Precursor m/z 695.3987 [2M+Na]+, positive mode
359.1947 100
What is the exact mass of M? 336.2049
Composition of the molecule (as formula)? C18H28N2O4
Major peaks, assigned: 359.1947 C18H28N2NaO4+
MS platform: Bruker timsTOF Pro 2
Which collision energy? 60 eV
Collision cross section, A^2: 258.7
